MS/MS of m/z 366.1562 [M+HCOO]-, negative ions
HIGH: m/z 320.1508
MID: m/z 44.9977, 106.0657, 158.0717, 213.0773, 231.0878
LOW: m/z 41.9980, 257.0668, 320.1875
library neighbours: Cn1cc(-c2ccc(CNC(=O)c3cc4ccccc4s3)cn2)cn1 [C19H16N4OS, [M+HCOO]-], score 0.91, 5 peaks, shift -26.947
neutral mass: 321.1590
candidate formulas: C13H19F4N5 (+1.1 ppm), C10H20F5N5O (-2.5 ppm), C18H19N5O (-3.0 ppm), C10H21ClFN9 (-3.9 ppm); 12 CHNOPSFCl formulas within 5 ppm
formula: C18H19N5O
smiles: Cc1ccccc1NC(=O)NCc1cc(-c2ccncc2)nn1C
instrument: Orbitrap ID-X
collision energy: NCE 20%
